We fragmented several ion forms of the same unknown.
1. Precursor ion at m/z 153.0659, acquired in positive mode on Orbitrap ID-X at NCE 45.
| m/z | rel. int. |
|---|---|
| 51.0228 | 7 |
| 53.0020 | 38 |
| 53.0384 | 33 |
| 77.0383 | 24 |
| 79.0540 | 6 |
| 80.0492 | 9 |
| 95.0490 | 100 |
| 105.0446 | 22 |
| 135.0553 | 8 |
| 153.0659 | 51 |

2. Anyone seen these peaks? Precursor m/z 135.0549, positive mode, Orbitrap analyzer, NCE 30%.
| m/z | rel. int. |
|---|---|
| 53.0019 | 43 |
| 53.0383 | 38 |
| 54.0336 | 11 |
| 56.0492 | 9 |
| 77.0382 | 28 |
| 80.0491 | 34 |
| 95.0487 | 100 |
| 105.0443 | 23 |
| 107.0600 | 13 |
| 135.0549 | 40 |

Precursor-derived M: 152.0586 from 153.0659 as [M+H]+; 152.0582 from 135.0549 as [M+H-H2O]+.
1. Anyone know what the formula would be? C7H8N2O2
2. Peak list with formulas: from the [M+H-H2O]+ precursor, 107.0600 C6H7N2+, 105.0443 C6H5N2+
3. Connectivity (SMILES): O=C(O)c1cc(C2CC2)[nH]n1
4. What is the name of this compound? 3-cyclopropyl-1H-pyrazole-5-carboxylic acid
